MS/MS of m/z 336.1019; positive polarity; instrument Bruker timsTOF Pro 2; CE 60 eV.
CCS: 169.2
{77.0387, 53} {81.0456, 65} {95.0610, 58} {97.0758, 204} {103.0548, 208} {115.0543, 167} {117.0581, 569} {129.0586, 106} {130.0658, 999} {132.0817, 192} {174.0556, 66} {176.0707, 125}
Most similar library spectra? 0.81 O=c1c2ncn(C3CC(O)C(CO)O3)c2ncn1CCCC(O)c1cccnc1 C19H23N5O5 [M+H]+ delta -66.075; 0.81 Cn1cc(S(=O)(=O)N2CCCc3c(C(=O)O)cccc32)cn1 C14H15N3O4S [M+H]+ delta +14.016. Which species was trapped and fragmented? [M+H]+. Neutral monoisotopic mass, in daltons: 335.0940. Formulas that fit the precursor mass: C15H17N3O4S (+1.9 ppm), C12H15F2N3O6 (+5.2 ppm), C11H23ClFNO5S (-6.9 ppm); 76 CHNOPSFCl formulas within 10 ppm. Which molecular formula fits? C15H17N3O4S. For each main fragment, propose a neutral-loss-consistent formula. 132.0817 C9H10N+; 130.0658 C9H8N+; 117.0581 C8H7N+; 103.0548 C8H7+; 97.0758 C5H9N2+. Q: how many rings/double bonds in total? 9. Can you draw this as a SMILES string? Cc1cnn(C)c1S(=O)(=O)N1CCCc2c(C(=O)O)cccc21. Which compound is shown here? 1-[(1,4-dimethyl-1H-pyrazol-5-yl)sulfonyl]-1,2,3,4-tetrahydroquinoline-5-carboxylic acid.
